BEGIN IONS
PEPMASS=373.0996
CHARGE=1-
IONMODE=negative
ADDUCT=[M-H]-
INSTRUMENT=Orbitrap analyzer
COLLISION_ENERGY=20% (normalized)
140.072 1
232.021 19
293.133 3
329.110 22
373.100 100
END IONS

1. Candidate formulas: C16H23ClN2O4S (+0.5 ppm), C16H20ClF5O2 (-0.9 ppm), C15H23N2O5PS (+0.9 ppm), C10H24ClN6O3PS (+3.2 ppm), C15H28Cl2O4S (-4.4 ppm); 69 CHNOPSFCl formulas within 5 ppm
2. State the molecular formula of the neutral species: C16H23ClN2O4S
3. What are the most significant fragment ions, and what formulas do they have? 329.110 C15H22ClN2O2S-; 232.021 C9H11ClNO2S-
4. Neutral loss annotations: CO2 (carbon dioxide) to 329.110
5. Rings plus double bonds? 6
6. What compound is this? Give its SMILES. Clc1ccc(C(C)C)cc1S(=O)(=O)NC1CCN(CC(=O)O)CC1
